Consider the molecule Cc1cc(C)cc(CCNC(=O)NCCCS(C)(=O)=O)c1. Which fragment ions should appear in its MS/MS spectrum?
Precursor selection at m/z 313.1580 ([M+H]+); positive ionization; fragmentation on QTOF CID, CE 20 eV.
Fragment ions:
strong (>30%): 138.059
medium (5-30%): 121.032 133.102 140.055 150.128 176.108
weak (<5%): 313.158
CCS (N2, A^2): 168.4
